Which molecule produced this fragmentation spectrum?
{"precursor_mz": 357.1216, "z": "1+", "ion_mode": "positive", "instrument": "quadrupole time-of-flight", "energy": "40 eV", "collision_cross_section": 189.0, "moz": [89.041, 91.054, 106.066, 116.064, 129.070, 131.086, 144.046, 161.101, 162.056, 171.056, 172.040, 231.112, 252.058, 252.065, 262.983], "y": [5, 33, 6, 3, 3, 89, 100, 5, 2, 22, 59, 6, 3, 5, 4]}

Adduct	[M+Na]+
Fragments	172.040 C10H6NO2+; 144.046 C9H6NO+; 91.054 C7H7+
Formula	C20H18N2O3
Groups	ester, benzene ring, pyridine
Smiles	CC(OC(=O)c1nc(-c2ccccc2)oc1C1CC1)c1ccccn1
